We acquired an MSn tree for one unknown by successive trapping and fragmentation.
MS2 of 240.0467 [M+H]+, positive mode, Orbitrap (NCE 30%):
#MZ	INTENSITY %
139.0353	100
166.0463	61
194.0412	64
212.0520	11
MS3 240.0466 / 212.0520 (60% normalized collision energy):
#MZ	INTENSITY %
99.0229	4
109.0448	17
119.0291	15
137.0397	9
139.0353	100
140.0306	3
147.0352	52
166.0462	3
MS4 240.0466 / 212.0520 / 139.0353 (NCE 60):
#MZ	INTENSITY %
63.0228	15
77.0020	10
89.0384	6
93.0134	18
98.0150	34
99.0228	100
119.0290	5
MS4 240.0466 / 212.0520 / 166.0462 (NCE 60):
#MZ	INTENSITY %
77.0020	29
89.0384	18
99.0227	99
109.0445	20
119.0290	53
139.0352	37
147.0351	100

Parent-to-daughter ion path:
C11H8F2NO3+, minus CO gives C10H8F2NO2+, minus CH2O2 gives C9H6F2N+
Q: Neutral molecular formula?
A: C11H7F2NO3
Q: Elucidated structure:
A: O=C(O)Cc1coc(-c2ccc(F)c(F)c2)n1
